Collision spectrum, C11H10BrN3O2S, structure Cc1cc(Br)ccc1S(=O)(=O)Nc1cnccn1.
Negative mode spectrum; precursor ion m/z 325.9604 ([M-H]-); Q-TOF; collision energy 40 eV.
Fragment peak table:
m/z: 78.919 | i: 1000
m/z: 92.026 | i: 87
m/z: 93.034 | i: 194
m/z: 94.041 | i: 316
m/z: 193.959 | i: 22
m/z: 234.987 | i: 285
m/z: 262.001 | i: 35
m/z: 325.958 | i: 41
CCS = 159.3
